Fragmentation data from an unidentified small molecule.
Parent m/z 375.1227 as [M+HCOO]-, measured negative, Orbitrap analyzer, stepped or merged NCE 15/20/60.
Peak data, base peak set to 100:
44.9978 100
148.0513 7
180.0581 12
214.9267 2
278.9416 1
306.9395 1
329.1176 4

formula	C17H19ClN4O
smiles	CC1(C)CN(C(=O)C2CCc3nncn3C2)c2cccc(Cl)c21
